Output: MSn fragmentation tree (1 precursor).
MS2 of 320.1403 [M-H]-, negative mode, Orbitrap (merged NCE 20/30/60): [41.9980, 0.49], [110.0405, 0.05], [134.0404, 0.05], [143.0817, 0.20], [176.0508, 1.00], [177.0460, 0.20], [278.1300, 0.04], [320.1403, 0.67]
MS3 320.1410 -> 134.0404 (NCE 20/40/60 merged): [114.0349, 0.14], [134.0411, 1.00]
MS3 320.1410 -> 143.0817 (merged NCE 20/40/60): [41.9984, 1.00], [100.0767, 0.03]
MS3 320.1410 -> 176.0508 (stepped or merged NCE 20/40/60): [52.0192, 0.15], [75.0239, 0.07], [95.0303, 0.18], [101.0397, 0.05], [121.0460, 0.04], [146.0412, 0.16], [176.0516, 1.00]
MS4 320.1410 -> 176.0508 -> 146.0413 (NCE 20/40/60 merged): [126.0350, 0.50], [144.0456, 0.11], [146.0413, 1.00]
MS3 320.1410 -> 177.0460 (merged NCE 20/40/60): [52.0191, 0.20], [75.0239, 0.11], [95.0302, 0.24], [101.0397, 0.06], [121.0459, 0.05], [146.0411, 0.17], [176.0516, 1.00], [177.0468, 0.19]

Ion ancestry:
C16H19FN3O3- -(C8H14N2O3)-> C8H5FN-
C16H19FN3O3- -(C10H8FNO)-> C6H11N2O2-
Question: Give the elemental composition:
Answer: C16H20FN3O3
Question: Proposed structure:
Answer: O=C(NC1CC(=O)N(c2cccc(F)c2)C1)N1CCC(O)CC1
